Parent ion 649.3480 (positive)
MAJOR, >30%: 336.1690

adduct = [2M+Na]+
formula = C18H23N3O2
instrument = Bruker timsTOF Pro 2
collision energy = stepped 20/40/60 eV
ccs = 249.3
